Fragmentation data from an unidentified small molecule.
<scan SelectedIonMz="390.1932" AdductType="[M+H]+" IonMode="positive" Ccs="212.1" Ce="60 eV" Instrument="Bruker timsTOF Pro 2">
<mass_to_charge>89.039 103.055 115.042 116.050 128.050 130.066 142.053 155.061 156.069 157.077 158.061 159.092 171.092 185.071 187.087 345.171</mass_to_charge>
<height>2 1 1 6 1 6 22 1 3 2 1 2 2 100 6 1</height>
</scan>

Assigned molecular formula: C22H23N5O2. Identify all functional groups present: amide, tertiary amine, benzene ring, pyrazole. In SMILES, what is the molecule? Cc1cc(C(=O)Nc2ccc3c(c2)CN(CC(N)=O)CC3)nn1-c1ccccc1.
